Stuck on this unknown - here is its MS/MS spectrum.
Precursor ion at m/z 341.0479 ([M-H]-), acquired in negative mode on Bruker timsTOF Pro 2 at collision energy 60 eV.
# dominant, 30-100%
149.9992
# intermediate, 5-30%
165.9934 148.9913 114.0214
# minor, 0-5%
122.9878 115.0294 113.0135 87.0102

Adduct [M-H]- -> M = 341.0479 + 1.0073 = 342.0552 Da
Accurate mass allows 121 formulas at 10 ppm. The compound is C13H15ClN4O3S (-0.5 ppm, 8 rings plus double bonds).
Annotated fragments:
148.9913 C7H2ClN2-, loss of C6H12N2O3S
115.0294 C7H3N2-, loss of C6H11ClN2O3S
Putative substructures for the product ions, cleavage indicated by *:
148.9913 *c1c[nH]c2ncc(Cl)cc12
115.0294 *c1cnc2[nH]cc(*)c2c1
Match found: C13H15ClN4O3S / CN1CCN(S(=O)(=O)c2c[nH]c3ncc(Cl)cc23)CCC1=O
